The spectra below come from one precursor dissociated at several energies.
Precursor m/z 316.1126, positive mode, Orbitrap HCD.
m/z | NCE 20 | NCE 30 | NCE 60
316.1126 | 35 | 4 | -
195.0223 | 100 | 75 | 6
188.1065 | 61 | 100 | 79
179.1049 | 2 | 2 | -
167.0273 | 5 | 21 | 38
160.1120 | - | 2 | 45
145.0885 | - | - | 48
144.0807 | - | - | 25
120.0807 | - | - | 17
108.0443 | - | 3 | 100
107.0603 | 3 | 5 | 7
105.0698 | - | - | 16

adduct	[M+H]+
fragments	195.0223 C8H7N2O2S+; 188.1065 C12H14NO+; 167.0273 C7H7N2OS+; 160.1120 C11H14N+; 145.0885 C10H11N+; 144.0807 C10H10N+; 120.0807 C8H10N+; 105.0698 C8H9+
formula	C16H17N3O2S
smiles	N(C(=O)CC1CSc2nccc(=O)n21)c1c(C)cccc1C
